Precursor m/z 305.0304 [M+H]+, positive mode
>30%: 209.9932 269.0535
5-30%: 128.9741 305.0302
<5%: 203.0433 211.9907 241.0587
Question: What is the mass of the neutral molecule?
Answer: 304.0226
Question: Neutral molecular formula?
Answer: C12H8ClF3N2O2
Question: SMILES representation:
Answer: O=C(c1ccc(Cl)o1)N(CC(F)(F)F)c1ccccn1
Question: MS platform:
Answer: Bruker timsTOF Pro 2
Question: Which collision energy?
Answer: 20 eV
Question: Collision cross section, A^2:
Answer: 155.7
